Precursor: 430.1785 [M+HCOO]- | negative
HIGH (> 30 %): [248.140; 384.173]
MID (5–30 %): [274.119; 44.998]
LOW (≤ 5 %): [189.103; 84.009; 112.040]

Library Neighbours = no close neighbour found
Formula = C21H24FN3O3
Precursor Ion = C22H25FN3O5-
Fragments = 384.173 C21H23FN3O3-, 274.119 C14H16N3O3-, 248.140 C13H18N3O2-
Neutral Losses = CH2O2 (formic acid from the adduct) to 384.173
Smiles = CCc1cnccc1CNC(=O)C1CC(O)CN1C(=O)Cc1ccccc1F
Instrument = Orbitrap ID-X
Collision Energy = NCE 20%
